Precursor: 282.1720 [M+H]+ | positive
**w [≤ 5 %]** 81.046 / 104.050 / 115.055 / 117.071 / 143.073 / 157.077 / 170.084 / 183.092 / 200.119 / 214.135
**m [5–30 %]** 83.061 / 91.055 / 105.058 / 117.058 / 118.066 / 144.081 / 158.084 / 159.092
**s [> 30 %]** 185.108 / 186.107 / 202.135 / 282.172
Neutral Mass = 281.1640
Candidate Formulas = C16H19N5 (+2.4 ppm), C8H23N7O2S (+4.7 ppm), C11H25FN3O2P (-7.5 ppm), C13H25F2NOS (+7.9 ppm); 13 CHNOPSFCl formulas within 10 ppm
Formula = C16H19N5
Precursor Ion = C16H20N5+
Diagnostic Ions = 91.055 = benzyl/tropylium
Smiles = Cc1nccn1-c1ccc(C(C)NCc2ncc[nH]2)cc1
Name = [(1H-imidazol-2-yl)methyl]({1-[4-(2-methyl-1H-imidazol-1-yl)phenyl]ethyl})amine
Instrument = Bruker timsTOF Pro 2
Collision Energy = 20/40/60 eV combined
Ccs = 170.0
